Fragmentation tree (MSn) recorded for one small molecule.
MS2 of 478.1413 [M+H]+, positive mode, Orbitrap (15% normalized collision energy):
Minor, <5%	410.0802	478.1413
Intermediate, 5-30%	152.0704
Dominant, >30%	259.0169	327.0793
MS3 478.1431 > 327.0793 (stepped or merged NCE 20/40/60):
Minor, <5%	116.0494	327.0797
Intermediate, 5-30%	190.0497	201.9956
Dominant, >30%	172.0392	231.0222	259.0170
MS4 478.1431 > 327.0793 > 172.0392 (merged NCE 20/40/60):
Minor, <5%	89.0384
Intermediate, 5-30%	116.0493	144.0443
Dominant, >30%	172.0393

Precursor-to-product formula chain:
C25H24N3O5S+ -(C8H9NO2)-> C17H15N2O3S+ -(C7H9NOS)-> C10H6NO2+
FORMULA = C25H23N3O5S
SMILES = COC(=O)c1ccccc1NC(=O)CSc1nc2c(oc3ccccc32)c(=O)n1C1CCCC1
